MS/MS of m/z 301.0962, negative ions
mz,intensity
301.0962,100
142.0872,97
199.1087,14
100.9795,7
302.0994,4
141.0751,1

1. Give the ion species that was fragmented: [M-H]-
2. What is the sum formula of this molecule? C13H19ClN2O4
3. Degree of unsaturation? 5
4. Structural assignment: CC1COCC(CO)(CNC(=O)c2coc(Cl)c2)N1C
5. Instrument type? Bruker timsTOF Pro 2
6. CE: 20/40/60 eV combined
7. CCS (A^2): 176.7
